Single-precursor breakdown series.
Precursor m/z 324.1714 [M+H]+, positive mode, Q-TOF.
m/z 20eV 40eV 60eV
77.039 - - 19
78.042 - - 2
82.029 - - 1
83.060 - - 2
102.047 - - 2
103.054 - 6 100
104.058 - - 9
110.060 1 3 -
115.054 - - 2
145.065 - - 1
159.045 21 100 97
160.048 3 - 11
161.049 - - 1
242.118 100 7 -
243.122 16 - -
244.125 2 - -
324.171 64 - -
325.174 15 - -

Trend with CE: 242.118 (C15H16NO2+) dominant early, 103.054 (C8H7+) dominant late.
{"fragments": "242.118 C15H16NO2+, 159.045 C10H7O2+, 103.054 C8H7+, 77.039 C6H5+", "formula": "C19H21N3O2", "smiles": "Cc1ccc2oc(C(=O)N3CCCC(n4ccnc4C)C3)cc2c1"}
